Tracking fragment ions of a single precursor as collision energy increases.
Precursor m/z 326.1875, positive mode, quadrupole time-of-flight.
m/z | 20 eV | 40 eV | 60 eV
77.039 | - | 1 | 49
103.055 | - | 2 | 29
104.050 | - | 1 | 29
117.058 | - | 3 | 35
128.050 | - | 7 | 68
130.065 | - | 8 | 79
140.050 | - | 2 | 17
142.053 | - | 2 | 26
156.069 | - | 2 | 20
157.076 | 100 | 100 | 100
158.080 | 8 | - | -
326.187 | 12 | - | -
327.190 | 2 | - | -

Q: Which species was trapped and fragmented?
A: [M+H]+
Q: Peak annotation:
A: 157.076 C10H9N2+, 156.069 C10H8N2+, 142.053 C9H6N2+, 140.050 C10H6N+, 130.065 C9H8N+, 128.050 C9H6N+, 103.055 C8H7+, 77.039 C6H5+
Q: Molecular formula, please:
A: C19H23N3O2
Q: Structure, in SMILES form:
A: O=C(O)C1CC2CCCCC2N1Cc1cnn(-c2ccccc2)c1
Q: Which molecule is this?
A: 1-[(1-phenyl-1H-pyrazol-4-yl)methyl]-octahydro-1H-indole-2-carboxylic acid
